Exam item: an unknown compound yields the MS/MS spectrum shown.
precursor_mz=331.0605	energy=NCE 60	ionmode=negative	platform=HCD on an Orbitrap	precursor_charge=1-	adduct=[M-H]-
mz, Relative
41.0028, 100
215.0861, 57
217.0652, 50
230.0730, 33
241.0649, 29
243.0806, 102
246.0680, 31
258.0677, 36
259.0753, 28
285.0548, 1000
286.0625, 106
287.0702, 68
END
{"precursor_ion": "C20H11O5-", "fragments": "287.0702 C19H11O3-, 286.0625 C19H10O3-, 285.0548 C19H9O3-, 258.0677 C18H10O2-, 243.0806 C18H11O-, 41.0028 C2HO-", "formula": "C20H12O5", "class": "Organoheterocyclic compounds > Benzopyrans > 1-benzopyrans", "smiles": "O=C1OC2(c3ccc(O)cc3Oc3cc(O)ccc32)c2ccccc21", "name": "fluorescein"}
